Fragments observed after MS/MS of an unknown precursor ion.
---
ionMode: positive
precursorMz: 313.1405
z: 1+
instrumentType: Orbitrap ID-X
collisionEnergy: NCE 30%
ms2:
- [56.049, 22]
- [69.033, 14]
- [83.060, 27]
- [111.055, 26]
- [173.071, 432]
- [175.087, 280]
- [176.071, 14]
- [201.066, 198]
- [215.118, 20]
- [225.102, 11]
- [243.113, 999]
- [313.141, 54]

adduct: [M+H]+
formula: C15H16N6O2
smiles: Cc1cc(=O)[nH]c2cc(NC(=O)CCCn3cnnn3)ccc12
